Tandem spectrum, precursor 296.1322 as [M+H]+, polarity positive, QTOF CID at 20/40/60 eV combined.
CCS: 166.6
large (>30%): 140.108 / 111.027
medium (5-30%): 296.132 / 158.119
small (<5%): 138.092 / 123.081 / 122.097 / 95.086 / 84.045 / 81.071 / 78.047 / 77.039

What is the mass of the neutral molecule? 295.1242
Formula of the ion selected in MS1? C15H22NO3S+
Give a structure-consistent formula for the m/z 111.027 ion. C6H7S+
Formula: C15H21NO3S
Annotation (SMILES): Cc1ccc(CC(=O)N2CCCCC2CCC(=O)O)s1
